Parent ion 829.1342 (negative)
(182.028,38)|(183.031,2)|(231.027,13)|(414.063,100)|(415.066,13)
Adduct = [2M-H]-
Neutral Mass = 415.0701
Formula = C18H16F3NO5S
Fragments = 182.028 C8H8NO2S-
Smiles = O=C(O)CC(NC(=O)c1cc2c(s1)CCOC2)c1ccc(OC(F)(F)F)cc1
Instrument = Bruker timsTOF Pro 2
Collision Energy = 60 eV
Ccs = 267.7
